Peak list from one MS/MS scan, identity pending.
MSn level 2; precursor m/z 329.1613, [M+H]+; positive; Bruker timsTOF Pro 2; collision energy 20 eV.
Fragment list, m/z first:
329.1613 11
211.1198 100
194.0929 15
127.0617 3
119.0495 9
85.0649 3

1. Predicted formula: C17H20N4O3
2. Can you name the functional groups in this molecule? urea; benzene ring; pyrazole
3. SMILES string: O=C(Nc1cnn(CC2CCCO2)c1)NC1COc2ccccc21
4. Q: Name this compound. 3-(2,3-dihydro-1-benzofuran-3-yl)-1-{1-[(oxolan-2-yl)methyl]-1H-pyrazol-4-yl}urea
